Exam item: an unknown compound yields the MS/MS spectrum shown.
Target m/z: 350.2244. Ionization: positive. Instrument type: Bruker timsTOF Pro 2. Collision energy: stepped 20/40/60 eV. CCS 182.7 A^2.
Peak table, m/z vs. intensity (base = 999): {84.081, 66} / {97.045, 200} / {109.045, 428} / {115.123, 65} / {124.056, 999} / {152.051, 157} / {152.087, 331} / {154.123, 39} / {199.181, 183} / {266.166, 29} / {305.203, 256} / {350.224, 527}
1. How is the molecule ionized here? [M+H]+
2. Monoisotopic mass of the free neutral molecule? 349.2166
3. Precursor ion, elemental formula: C19H29FN3O2+
4. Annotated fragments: 305.203 C18H26FN2O+, 152.087 C9H11FN+, 124.056 C7H7FN+, 109.045 C7H6F+, 97.045 C6H6F+
5. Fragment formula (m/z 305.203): C18H26FN2O+
6. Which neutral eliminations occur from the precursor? CH3NO (formamide (or NH3 + CO)) to 305.203
7. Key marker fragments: 109.045 = fluorobenzyl
8. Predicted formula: C19H28FN3O2
9. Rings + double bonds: 7
10. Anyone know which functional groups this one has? amide, tertiary amine, benzene ring, pyrrolidine, aryl fluoride
11. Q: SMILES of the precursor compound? CCCCC(=O)N1CCC(CN(C)C(C(N)=O)c2ccc(F)cc2)C1
